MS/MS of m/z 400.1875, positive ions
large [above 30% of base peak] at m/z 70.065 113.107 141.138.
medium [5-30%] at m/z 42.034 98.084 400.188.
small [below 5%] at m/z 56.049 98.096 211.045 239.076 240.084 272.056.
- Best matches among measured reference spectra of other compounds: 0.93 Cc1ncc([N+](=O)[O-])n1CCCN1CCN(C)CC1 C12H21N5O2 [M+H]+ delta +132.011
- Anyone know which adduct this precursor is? [M+H]+
- What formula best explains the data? C22H29N3S2
- Which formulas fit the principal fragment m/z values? 141.138 C8H17N2+, 113.107 C6H13N2+, 70.065 C4H8N+
- Note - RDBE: 10
- Detected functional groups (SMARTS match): tertiary amine, aniline nitrogen, thioether, benzene ring, piperazine
- Give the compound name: thiethylperazine
- SMILES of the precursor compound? CCSc1ccc2c(c1)N(CCCN1CCN(C)CC1)c1ccccc1S2
- Instrument: Orbitrap ID-X, MSn scans merged into one pseudo-MS2
- Collision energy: merged NCE 20/30/40/60
